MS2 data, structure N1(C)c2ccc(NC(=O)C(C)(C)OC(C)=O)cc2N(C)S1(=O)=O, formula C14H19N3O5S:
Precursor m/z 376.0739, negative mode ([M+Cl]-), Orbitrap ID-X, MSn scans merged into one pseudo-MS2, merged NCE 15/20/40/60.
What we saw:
peaks = [(59.0137,175),(133.0646,52),(148.0876,999),(200.0828,64),(234.1244,253),(276.1342,338),(298.0852,163),(340.0962,651),(376.0742,115)]
